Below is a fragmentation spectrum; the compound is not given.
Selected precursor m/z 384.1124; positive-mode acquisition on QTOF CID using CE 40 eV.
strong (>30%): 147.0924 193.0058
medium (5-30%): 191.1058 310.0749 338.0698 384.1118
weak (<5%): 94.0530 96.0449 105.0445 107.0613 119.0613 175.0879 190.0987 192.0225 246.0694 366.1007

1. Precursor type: [M+H]+
2. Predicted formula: C20H18ClN3O3
3. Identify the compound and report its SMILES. Cc1c(C(=O)NC2CCCN(c3cccnc3)C2=O)oc2c(Cl)cccc12
